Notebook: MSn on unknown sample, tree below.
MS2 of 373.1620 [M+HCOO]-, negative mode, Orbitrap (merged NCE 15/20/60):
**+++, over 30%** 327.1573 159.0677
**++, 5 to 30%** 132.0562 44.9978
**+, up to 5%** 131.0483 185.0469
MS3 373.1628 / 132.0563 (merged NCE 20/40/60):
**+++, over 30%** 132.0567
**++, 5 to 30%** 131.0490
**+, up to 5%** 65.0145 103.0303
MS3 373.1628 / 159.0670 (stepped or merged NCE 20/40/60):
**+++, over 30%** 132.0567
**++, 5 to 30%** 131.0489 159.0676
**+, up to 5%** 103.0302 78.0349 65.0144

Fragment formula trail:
C17H21N6O4-, minus C10H15N3O4 gives C7H6N3-
C17H21N6O4-, minus C9H14N2O4 gives C8H7N4-
{"formula": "C16H20N6O2", "smiles": "CN1CC(CCNC(=O)Nc2cnn(-c3ccncc3)c2)CC1=O"}
